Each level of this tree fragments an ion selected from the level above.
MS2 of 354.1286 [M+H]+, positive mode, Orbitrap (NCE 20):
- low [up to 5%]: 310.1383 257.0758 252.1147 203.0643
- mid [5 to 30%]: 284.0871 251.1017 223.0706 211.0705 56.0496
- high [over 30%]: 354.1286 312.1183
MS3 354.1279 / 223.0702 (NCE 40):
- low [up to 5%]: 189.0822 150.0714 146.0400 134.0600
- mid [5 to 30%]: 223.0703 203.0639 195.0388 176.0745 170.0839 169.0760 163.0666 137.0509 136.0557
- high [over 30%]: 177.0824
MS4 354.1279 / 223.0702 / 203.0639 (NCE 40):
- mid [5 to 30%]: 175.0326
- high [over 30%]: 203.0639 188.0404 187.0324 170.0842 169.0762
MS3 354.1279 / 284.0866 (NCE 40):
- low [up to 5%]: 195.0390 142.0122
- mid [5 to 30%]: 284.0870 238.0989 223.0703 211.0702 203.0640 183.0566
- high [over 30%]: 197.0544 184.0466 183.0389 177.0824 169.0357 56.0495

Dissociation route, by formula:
C16H21FN3O3S+, minus C5H9NO3 gives C11H12FN2S+, minus FH gives C11H11N2S+
C16H21FN3O3S+, minus C4H6O gives C12H15FN3O2S+
{"formula": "C16H20FN3O3S", "class": "Thiomorpholines", "smiles": "CC(=O)NCC1CN(c2ccc(N3CCSCC3)c(F)c2)C(=O)O1", "name": "Sutezolid"}
